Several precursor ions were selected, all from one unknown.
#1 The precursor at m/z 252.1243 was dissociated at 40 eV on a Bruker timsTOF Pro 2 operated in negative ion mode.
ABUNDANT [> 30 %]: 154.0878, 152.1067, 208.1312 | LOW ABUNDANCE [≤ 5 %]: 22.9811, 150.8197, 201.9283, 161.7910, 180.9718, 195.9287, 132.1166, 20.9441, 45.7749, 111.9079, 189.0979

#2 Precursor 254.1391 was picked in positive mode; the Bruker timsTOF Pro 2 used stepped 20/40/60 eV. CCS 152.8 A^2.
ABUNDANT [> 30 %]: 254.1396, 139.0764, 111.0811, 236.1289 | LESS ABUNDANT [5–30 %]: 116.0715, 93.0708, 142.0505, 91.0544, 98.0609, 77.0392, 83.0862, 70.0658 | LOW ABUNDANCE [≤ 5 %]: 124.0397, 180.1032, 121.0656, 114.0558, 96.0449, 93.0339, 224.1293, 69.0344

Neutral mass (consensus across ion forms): 253.1316 from 252.1243 as [M-H]-; 253.1318 from 254.1391 as [M+H]+
Formula	C13H19NO4
Fragments	from the [M+H]+ precursor, 236.1289 C13H18NO3+; 139.0764 C8H11O2+; 116.0715 C5H10NO2+; 111.0811 C7H11O+; 93.0708 C7H9+
Smiles	O=C(O)C1CCN(C(=O)C23CCCC2OCC3)C1
